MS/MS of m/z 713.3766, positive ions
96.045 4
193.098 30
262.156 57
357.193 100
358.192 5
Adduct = [2M+H]+
Formula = C19H24N4O3
Rdbe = 10
Smiles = Cc1c(C(=O)N2CCC(Oc3ccncc3)C2)cnn1C1CCOCC1
Instrument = Bruker timsTOF Pro 2
Collision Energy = 40 eV
Ccs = 276.7
